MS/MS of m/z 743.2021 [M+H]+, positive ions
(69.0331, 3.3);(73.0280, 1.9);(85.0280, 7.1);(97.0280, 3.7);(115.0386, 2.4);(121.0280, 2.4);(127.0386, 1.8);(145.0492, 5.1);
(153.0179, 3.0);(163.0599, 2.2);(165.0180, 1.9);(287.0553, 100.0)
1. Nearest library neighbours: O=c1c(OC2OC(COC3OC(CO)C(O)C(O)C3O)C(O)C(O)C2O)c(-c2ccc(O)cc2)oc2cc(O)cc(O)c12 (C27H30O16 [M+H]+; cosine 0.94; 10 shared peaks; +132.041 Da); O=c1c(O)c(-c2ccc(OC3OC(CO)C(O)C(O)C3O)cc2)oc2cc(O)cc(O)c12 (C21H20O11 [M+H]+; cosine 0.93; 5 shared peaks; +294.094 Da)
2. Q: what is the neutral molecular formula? C32H38O20
3. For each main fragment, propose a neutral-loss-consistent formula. 287.0553 C15H11O6+; 145.0492 C6H9O4+; 97.0280 C5H5O2+; 85.0280 C4H5O2+; 69.0331 C4H5O+
4. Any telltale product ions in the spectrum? 153.0179 = flavonoid A-ring RDA ion (1,3A+)
5. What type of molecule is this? Flavonoid glycosides
6. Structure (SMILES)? O=c1c(OC2OC(CO)C(O)C(OC3OC(CO)C(O)C(O)C3OC3OCC(O)C(O)C3O)C2O)c(-c2ccc(O)cc2)oc2cc(O)cc(O)c12
7. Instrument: Orbitrap ID-X
8. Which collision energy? merged NCE 15/20/60
